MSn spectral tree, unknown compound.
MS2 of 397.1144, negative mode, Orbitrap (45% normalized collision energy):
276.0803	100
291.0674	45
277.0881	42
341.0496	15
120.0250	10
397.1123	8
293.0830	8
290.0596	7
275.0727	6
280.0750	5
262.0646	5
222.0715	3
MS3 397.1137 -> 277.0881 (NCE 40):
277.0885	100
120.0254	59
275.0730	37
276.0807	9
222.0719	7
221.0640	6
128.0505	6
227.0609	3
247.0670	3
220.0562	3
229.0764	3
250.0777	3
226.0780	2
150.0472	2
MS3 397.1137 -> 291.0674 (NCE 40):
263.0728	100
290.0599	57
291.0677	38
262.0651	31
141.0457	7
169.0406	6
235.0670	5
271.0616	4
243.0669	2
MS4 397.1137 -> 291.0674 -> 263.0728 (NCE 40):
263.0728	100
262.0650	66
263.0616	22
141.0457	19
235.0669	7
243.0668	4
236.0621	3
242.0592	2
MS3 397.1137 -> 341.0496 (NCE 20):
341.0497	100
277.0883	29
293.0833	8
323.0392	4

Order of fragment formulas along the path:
C20H18FN4O2S- -(C4H8O2S)-> C16H10FN4-
- Which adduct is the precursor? [M-H]-
- Formula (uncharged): C20H19FN4O2S
- Superclass/class: Aminoquinolines and derivatives
- Structure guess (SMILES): CC(C)(C)S(=O)(=O)c1ccc2nccc(Nc3n[nH]c4ccc(F)cc34)c2c1
